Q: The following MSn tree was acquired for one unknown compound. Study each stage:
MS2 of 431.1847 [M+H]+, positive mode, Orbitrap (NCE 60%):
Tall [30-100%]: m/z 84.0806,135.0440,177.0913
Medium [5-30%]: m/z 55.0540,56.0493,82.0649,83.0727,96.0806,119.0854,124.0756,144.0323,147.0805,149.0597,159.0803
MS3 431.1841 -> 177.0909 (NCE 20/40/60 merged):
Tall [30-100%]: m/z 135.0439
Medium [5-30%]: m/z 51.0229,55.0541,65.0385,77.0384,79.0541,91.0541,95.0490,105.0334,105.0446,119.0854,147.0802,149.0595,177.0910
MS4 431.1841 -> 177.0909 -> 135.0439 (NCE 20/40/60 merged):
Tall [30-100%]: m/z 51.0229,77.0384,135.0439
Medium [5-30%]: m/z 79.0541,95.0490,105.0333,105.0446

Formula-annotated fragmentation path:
C22H28ClN4O3+ -(C11H15ClN4O)-> C11H13O2+ -(C3H6)-> C8H7O2+
Which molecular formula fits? C22H27ClN4O3
Structural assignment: CN(c1ncc(Cl)cn1)C1CCN(C(=O)COc2cccc3c2OC(C)(C)C3)CC1
